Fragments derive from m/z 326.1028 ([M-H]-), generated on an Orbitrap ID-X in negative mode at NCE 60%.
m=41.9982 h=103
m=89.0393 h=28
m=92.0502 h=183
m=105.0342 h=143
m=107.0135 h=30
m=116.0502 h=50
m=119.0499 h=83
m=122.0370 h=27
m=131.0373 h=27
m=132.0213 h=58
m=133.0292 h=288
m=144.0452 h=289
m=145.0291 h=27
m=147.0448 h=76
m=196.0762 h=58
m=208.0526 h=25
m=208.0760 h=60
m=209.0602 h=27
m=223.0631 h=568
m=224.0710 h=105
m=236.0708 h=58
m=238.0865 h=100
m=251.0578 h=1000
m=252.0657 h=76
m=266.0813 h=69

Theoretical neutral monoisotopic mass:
327.1107
Elemental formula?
C18H17NO5
Precursor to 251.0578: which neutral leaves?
C3H7O2
Is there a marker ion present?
41.9982 = cyanate
Which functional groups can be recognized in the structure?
carboxylic acid, amide, methoxy, benzene ring
Identified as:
tranilast
Give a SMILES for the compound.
COc1ccc(C=CC(=O)Nc2ccccc2C(=O)O)cc1OC
